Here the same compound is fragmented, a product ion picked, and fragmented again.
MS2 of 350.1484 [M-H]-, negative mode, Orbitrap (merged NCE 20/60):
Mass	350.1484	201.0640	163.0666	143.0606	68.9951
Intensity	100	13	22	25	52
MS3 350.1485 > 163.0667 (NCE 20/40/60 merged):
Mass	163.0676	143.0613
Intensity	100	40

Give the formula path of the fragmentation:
C18H19F3N3O- -(C9H11F2NO)-> C9H8FN2-
Formula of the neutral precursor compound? C18H20F3N3O. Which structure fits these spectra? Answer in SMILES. O=C(Cn1nc(C(F)(F)F)c2c1CCCC2)NCCc1ccccc1.
